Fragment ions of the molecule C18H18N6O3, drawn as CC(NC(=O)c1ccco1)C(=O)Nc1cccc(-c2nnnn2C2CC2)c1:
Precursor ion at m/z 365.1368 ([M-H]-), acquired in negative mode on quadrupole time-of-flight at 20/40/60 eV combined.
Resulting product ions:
 mass/charge       Height   Annotation
======================================
     365.137          100  C18H17N6O3-
     172.088           44
     131.049           34       C9H7O-
     117.046           30
     164.035           21     C8H6NO3-
     269.105           20
     337.132           16
     200.094           13    C10H10N5-
     282.090           10
     104.038            6
     297.112            6  C14H13N6O2-
      81.046            5
     158.035            5
      79.020            4       C5H3O-
     226.098            3
CCS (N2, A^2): 191.0
